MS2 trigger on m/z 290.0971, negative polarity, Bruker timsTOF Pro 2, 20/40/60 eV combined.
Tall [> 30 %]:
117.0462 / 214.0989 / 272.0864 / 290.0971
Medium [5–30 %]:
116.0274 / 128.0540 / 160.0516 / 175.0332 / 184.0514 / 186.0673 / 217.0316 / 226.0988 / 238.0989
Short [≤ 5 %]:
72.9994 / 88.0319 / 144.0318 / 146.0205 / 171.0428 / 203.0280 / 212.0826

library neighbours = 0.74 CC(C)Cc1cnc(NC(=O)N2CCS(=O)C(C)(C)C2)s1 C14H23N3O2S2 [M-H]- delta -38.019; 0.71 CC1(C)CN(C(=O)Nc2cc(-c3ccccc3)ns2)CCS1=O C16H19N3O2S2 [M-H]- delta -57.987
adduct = [M-H]-
neutral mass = 291.1041
formula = C14H17N3O2S
groups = amide, benzene ring, pyrazole
smiles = CC1(C)CN(C(=O)c2n[nH]c3ccccc23)CCS1=O
name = 4-(1H-indazole-3-carbonyl)-2,2-dimethyl-1lambda4-thiomorpholin-1-one
